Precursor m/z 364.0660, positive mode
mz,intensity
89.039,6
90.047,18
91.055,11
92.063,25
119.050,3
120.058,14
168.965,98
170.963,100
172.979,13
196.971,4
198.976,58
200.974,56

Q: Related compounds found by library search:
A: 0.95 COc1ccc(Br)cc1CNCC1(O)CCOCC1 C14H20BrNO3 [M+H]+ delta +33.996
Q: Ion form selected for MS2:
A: [M+H]+
Q: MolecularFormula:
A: C16H18BrN3O2
Q: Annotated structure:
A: COc1ccc(Br)cc1CN(C)C(=O)c1cc(C2CC2)[nH]n1
Q: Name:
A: N-[(5-bromo-2-methoxyphenyl)methyl]-5-cyclopropyl-N-methyl-1H-pyrazole-3-carboxamide
Q: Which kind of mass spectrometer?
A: Bruker timsTOF Pro 2
Q: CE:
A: 40 eV
Q: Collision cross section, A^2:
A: 177.3
